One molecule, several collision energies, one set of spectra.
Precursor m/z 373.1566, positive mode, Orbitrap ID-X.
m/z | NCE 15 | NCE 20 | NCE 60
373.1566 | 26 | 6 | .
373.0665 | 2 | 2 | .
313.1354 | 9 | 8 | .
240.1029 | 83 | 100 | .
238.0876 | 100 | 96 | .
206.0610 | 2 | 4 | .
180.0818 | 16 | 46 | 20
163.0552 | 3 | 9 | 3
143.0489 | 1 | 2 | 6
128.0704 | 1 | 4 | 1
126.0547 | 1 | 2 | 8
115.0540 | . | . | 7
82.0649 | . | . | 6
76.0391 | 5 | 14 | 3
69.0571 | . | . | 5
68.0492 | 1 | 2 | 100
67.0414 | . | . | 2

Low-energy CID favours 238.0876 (C12H13FNO3+), whereas high-energy CID favours 68.0492 (C4H6N+).
{"adduct": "[M+H]+", "fragments": "240.1029 C12H15FNO3+; 238.0876 C12H13FNO3+; 180.0818 C10H11FNO+; 68.0492 C4H6N+", "formula": "C20H21FN2O4", "smiles": "COC(=O)C1CC(Oc2ccccc2F)CN1C(=O)Nc1cccc(C)c1"}
